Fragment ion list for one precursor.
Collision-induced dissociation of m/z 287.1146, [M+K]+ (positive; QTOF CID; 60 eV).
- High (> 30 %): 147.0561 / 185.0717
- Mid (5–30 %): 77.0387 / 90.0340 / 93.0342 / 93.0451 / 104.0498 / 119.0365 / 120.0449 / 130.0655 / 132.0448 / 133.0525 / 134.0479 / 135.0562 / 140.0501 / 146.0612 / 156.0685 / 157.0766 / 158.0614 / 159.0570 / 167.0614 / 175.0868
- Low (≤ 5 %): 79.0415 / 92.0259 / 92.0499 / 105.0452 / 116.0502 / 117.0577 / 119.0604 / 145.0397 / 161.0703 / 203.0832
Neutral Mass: 248.1525
Diagnostic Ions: 77.0387 = phenyl
Formula: C14H20N2O2
Smiles: COc1cccc(CCNC(=O)C2(N)CCC2)c1
